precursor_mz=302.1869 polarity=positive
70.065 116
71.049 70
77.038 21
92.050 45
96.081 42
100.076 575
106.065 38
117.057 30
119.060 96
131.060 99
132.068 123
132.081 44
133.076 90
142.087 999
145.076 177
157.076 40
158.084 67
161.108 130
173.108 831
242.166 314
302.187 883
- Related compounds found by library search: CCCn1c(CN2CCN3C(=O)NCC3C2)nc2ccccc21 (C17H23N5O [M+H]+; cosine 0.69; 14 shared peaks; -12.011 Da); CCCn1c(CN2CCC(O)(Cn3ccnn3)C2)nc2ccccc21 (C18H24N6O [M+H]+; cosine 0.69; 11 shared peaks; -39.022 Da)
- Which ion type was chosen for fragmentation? [M+H]+
- Formula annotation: C17H23N3O2
- Any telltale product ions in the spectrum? 70.065 = pyrrolinium (proline/pyrrolidine immonium)
- SMILES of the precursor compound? CCCn1c(CN2CCCC2CC(=O)O)nc2ccccc21
- Record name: 2-{1-[(1-propyl-1H-1,3-benzodiazol-2-yl)methyl]pyrrolidin-2-yl}acetic acid
- Instrument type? Bruker timsTOF Pro 2
- Energy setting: 20/40/60 eV combined
- CCS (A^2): 170.4
